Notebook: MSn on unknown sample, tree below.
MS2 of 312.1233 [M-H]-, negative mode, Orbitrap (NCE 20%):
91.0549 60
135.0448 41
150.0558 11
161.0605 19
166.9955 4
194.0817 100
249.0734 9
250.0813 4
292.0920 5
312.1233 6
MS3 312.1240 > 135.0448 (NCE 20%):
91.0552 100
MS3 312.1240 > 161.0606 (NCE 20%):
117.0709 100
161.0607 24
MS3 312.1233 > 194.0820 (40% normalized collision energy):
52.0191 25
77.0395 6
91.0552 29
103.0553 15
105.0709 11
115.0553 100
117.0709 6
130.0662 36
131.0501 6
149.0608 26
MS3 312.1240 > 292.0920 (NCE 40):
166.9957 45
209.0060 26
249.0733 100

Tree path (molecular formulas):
C18H18NO4- -(C10H11NO2)-> C8H7O2-
C18H18NO4- -(C8H9NO2)-> C10H9O2-
C18H18NO4- -(C8H6O)-> C10H12NO3-
Question: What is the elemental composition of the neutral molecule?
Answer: C18H19NO4
Question: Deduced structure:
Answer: c1cccc(CC(=O)N(O)CC(Cc2ccccc2)C(=O)O)c1
Question: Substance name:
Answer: CPA inhibitor
